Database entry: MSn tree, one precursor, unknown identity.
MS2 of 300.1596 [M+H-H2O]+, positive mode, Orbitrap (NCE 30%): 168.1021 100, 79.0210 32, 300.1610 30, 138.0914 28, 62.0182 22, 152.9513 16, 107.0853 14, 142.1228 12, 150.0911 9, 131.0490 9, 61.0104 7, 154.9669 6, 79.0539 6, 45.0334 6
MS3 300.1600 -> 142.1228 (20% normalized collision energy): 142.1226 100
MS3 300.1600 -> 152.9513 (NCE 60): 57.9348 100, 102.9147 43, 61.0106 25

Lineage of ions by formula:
C18H22NO3+ -(C10H6O2)-> C8H16NO+
From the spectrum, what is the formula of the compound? C18H23NO4
Give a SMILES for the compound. C1CC2(CCO1)CCN(C(=O)CC(C(=O)O)c1ccccc1)C2
